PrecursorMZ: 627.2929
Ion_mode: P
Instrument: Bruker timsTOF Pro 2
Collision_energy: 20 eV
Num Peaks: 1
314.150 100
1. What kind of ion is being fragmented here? [2M+H]+
2. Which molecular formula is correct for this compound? C17H19N3O3
3. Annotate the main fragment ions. 314.150 C17H20N3O3+
4. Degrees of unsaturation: 10
